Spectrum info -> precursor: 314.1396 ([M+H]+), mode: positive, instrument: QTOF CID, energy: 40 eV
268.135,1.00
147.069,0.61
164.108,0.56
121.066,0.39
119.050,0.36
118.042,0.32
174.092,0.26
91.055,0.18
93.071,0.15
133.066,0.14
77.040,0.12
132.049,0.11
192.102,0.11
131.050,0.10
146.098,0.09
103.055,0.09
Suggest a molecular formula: C18H19NO4
Precursor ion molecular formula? C18H20NO4+
Fragment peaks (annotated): 268.135 C17H18NO2+, 174.092 C11H12NO+, 164.108 C10H14NO+, 147.069 C9H9NO+, 121.066 C8H9O+, 119.050 C8H7O+, 118.042 C8H6O+, 91.055 C7H7+
What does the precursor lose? CH2O2 (formic acid (or H2O + CO)) to 268.135
Groups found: carboxylic acid; tertiary amine; benzene ring
Predicted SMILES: O=C(O)C1c2ccccc2OCCN1CCOc1ccccc1
